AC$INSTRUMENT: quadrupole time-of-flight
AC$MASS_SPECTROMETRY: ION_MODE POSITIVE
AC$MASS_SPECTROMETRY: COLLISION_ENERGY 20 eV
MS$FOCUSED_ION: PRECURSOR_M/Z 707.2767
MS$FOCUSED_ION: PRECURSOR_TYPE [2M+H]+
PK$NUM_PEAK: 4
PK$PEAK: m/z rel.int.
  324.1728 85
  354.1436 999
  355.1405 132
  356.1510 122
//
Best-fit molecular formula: C17H18F3N3O2
